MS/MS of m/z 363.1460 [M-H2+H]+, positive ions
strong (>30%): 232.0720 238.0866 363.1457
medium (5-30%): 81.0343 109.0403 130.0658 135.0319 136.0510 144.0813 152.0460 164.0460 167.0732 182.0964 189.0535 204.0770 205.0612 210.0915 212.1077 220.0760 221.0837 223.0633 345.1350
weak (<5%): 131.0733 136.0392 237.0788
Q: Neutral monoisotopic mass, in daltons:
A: 364.1535
Q: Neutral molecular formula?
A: C20H20N4O3
Q: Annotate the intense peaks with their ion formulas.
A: 238.0866 C15H12NO2+; 232.0720 C11H10N3O3+; 223.0633 C12H7N4O+; 210.0915 C14H12NO+; 204.0770 C10H10N3O2+; 167.0732 C12H9N+; 152.0460 C6H6N3O2+; 109.0403 C5H5N2O+
Q: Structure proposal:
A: COc1cnc(NC(=O)c2occc2CN2c3ccccc3CC2C)cn1
Q: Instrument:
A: Bruker timsTOF Pro 2
Q: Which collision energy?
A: stepped 20/40/60 eV
Q: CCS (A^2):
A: 186.0
